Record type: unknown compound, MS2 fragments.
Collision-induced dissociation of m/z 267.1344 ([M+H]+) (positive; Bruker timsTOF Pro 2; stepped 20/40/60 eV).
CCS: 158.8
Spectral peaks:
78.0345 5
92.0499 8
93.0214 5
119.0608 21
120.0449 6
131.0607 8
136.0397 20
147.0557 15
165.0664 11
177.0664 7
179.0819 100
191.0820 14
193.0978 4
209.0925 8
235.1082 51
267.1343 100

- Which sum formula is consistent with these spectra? C13H18N2O4
- What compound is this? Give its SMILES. COCC1CN(c2ccc(C(=O)OC)cn2)CCO1
- Name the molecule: methyl 6-[2-(methoxymethyl)morpholin-4-yl]pyridine-3-carboxylate
